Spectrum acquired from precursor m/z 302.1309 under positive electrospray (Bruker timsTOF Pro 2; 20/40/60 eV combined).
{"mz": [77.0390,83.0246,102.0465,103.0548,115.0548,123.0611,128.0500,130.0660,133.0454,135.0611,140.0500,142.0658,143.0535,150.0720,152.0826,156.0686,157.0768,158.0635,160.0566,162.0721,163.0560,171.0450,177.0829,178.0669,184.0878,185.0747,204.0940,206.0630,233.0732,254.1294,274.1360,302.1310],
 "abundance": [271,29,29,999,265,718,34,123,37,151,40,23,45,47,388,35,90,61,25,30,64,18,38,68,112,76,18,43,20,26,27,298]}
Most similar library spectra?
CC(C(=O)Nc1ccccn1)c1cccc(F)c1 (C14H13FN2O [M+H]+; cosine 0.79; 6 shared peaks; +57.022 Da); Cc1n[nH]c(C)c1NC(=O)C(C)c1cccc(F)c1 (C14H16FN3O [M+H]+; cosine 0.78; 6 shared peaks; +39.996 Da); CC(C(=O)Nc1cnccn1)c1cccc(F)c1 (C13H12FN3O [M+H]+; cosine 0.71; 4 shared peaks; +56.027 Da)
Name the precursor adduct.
[M+H]+
Molecular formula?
C16H16FN3O2
Main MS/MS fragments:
184.0878 C8H11FN3O+; 123.0611 C8H8F+; 77.0390 C6H5+
Any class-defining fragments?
77.0390 = phenyl
Best-matching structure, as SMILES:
CCCc1nc(-c2noc(C(F)Cc3ccccc3)n2)co1
